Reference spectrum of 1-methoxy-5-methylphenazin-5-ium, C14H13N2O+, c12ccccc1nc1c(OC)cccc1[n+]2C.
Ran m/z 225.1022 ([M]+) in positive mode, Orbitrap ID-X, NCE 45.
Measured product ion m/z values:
M/Z = 180.0682,181.0762,182.0840,195.0919,196.0996,209.0712,210.0790,225.1026
abundance = 0.06,0.39,0.27,0.05,0.09,0.07,1.00,0.14
